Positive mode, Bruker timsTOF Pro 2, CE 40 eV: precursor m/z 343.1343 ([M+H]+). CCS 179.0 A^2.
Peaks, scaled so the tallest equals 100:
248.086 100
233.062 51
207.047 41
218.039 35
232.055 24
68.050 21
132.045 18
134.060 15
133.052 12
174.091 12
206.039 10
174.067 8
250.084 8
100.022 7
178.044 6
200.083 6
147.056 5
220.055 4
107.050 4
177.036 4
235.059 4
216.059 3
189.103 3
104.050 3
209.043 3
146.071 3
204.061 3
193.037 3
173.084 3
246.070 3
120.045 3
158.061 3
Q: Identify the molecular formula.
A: C16H18N6OS
Q: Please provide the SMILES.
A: C=CCn1c(SCc2cn(C)nn2)nnc1-c1ccccc1OC
Q: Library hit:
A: 3-(2-methoxyphenyl)-5-{[(1-methyl-1H-1,2,3-triazol-4-yl)methyl]sulfanyl}-4-(prop-2-en-1-yl)-4H-1,2,4-triazole
